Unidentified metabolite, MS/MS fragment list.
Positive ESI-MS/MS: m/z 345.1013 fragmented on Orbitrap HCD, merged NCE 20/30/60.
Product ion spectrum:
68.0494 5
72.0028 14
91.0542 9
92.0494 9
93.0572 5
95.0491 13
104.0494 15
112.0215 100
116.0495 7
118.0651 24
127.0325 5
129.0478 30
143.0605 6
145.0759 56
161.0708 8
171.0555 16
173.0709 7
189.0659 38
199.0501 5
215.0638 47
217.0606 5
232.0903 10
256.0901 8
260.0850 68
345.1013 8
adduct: [M+H]+
neutral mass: 344.0943
formula: C16H16N4O3S
smiles: c1(N2N=C(C(=O)O)CC2C(=O)NCc2nc(C)cs2)ccccc1
